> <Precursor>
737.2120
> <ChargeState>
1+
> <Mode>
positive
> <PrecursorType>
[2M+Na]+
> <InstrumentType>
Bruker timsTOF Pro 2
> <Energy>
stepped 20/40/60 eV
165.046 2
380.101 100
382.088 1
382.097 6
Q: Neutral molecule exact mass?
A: 357.1123
Q: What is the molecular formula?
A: C16H18F3N3OS
Q: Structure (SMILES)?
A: Cc1nc(CN(C)C(=O)NC(C)c2cccc(C(F)(F)F)c2)cs1
Q: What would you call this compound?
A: 3-methyl-3-[(2-methyl-1,3-thiazol-4-yl)methyl]-1-{1-[3-(trifluoromethyl)phenyl]ethyl}urea
